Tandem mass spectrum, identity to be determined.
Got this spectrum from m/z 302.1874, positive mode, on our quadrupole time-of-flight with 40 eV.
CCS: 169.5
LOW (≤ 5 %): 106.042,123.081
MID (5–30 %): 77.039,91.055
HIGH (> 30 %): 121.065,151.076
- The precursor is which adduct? [M+H]+
- Determine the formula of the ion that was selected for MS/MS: C17H24N3O2+
- Label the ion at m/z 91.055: C7H7+
- From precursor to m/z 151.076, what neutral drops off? C8H13N3
- Any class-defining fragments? 121.065 = methoxybenzyl, 91.055 = benzyl/tropylium, 77.039 = phenyl
- What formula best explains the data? C17H23N3O2
- Determine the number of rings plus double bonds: 8
- SMILES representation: COc1ccc(CN2CCCC2c2cnn(C)c2)c(OC)c1
